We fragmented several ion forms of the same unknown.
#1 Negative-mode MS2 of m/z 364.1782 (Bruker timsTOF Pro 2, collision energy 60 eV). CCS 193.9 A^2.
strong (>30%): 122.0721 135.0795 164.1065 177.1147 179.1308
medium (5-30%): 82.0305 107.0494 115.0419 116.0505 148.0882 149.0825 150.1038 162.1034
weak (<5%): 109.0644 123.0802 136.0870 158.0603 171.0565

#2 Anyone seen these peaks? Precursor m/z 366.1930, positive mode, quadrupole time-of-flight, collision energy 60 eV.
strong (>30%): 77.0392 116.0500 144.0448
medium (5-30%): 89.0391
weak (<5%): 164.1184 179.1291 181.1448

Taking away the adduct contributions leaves 365.1855 from 364.1782 as [M-H]-, 365.1857 from 366.1930 as [M+H]+.
Identify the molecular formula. C20H23N5O2. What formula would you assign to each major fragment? from the [M-H]- precursor, 179.1308 C9H15N4-, 177.1147 C9H13N4-, 150.1038 C8H12N3-, 148.0882 C8H10N3-, 122.0721 C6H8N3-. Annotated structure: CCc1nc(C2CCN(C(=O)c3c(-c4ccccc4)noc3C)CC2)n[nH]1.
